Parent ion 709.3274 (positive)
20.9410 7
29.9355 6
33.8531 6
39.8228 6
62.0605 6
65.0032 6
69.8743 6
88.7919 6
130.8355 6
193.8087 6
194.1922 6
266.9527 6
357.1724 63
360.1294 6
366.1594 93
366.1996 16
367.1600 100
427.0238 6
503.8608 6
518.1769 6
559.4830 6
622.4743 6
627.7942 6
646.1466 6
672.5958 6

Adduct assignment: [2M+Na]+. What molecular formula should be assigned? C19H22FN3O2. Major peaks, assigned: 366.1594 C19H22FN3NaO2+. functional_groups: amide; benzene ring; pyridine; pyrrolidine; aryl fluoride. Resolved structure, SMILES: CCOc1ccc(CC(=O)NC2CCN(c3ncccc3F)C2)cc1. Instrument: Bruker timsTOF Pro 2. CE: 60 eV. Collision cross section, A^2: 260.6.
